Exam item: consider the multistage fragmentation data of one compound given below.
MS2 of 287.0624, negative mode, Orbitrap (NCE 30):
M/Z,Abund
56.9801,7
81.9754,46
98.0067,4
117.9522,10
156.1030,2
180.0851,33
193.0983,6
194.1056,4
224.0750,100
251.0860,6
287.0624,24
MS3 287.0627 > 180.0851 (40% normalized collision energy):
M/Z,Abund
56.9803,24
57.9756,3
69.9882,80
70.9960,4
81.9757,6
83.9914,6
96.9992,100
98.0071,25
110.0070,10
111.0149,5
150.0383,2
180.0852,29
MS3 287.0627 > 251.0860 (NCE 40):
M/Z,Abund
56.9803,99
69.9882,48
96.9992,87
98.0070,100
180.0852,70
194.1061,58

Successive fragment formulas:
C12H16ClN2O2S- -(ClH)-> C12H15N2O2S-
Adduct	[M-H]-
Formula	C12H17ClN2O2S
Name	1-[(5-chloro-1,3-thiazol-2-yl)methyl]-4-ethylpiperidine-4-carboxylic acid
Smiles	CCC1(C(=O)O)CCN(Cc2ncc(Cl)s2)CC1
